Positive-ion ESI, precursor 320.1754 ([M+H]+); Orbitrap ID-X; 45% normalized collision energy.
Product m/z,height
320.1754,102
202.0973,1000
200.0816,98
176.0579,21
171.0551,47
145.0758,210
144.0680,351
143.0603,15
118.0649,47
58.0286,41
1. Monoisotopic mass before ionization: 319.1685
2. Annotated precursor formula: C20H22N3O+
3. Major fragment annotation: 202.0973 C11H12N3O+; 200.0816 C11H10N3O+; 171.0551 C10H7N2O+; 145.0758 C9H9N2+; 144.0680 C9H8N2+; 118.0649 C8H8N+; 58.0286 C2H4NO+
4. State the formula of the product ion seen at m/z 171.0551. C10H7N2O+
5. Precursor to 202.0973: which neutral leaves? C9H10
6. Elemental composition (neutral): C20H21N3O
7. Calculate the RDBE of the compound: 12
8. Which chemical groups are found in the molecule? amide, benzene ring, imidazole
9. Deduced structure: Cc1ccc(C(C)N(C)C(=O)c2ccc(-n3ccnc3)cc2)cc1
